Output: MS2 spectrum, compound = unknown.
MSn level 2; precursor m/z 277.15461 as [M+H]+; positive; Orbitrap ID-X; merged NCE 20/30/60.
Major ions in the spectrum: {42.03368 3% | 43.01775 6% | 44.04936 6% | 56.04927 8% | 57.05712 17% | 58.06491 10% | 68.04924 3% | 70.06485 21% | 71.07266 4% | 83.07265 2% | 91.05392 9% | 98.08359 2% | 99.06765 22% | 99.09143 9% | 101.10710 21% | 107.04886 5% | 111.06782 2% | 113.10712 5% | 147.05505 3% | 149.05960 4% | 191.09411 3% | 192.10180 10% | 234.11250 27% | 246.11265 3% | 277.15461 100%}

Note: [M+H]+ assumed; M = 277.15461 - 1.0073 = 276.1473 Da.
7 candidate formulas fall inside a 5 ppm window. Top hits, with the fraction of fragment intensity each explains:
C15H20N2O3 -0.2 ppm, 100%
C8H20N8OS -2.7 ppm, 92%
C9H21N6O2P +3.5 ppm, 82%
Most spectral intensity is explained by C15H20N2O3; it sits at -0.2 ppm with RDBE 7.
Formulas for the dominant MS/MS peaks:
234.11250 C13H16NO3+, loss of C2H5N
192.10180 C11H14NO2+, loss of C4H7NO
101.10710 C5H13N2+, loss of C10H8O3
99.06765 C5H9NO+, loss of C10H12NO2
70.06485 C4H8N+, loss of C11H13NO3
58.06491 C3H8N+, loss of C12H13NO3
57.05712 C3H7N+, loss of C12H14NO3
Assign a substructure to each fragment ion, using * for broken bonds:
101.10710 *N1CCN(C)CC1
What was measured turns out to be CC(=O)c1ccc(OCC(=O)N2CCN(C)CC2)cc1, i.e. C15H20N2O3.
